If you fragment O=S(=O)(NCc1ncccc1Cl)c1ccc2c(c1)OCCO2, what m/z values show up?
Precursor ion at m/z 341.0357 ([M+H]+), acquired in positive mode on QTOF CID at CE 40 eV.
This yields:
(107.013, 0.33)  (126.011, 0.11)  (135.044, 1.00)  (141.022, 0.03)  (151.039, 0.15)  (163.051, 0.05)  (199.007, 0.07)  (204.984, 0.03)
Collision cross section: 174.9
